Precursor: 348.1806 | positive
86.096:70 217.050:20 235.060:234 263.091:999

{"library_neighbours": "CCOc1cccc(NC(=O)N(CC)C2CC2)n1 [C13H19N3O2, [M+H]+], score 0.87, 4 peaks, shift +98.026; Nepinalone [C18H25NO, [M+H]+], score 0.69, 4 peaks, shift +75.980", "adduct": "[M+H]+", "candidate_formulas": "C15H21F4N5 (0.0 ppm), C19H25NO5 (+0.1 ppm), C16H26FNO6 (-3.1 ppm), C20H21N5O (-3.7 ppm), C20H26FNOS (+4.1 ppm); 20 CHNOPSFCl formulas within 5 ppm", "formula": "C19H25NO5", "smiles": "CCOC(=O)c1c(C)oc2c(CN3CCCCC3)cc(OC)c(O)c12", "instrument": "Orbitrap ID-X", "collision_energy": "NCE 20"}
